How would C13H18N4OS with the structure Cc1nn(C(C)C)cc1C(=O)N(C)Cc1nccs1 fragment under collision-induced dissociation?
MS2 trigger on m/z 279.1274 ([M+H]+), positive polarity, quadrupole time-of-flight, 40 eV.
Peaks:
m/z,intensity,ion
109.0403,100,C5H5N2O+
151.0871,16,C8H11N2O+
